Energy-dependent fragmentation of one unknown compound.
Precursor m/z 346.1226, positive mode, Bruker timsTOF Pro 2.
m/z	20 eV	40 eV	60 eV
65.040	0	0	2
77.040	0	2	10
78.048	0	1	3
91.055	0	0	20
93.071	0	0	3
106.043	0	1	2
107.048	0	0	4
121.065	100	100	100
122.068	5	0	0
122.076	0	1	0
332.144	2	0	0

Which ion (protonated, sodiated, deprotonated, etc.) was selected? [M+H]+. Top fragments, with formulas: 121.065 C8H9O+; 91.055 C7H7+; 77.040 C6H5+. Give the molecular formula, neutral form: C17H19N3O3S. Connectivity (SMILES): COc1ccc(CN(C(=O)c2csc(NC(C)=O)n2)C2CC2)cc1.
